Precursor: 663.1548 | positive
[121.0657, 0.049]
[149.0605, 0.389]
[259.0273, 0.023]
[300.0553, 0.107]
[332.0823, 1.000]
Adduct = [2M+H]+
Formula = C14H13N5O3S
Rdbe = 11
Smiles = COC(=O)c1ccc(CSc2nnc3nc(O)c(C)nn23)cc1
Instrument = Bruker timsTOF Pro 2
Collision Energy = 20/40/60 eV combined
Ccs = 228.1
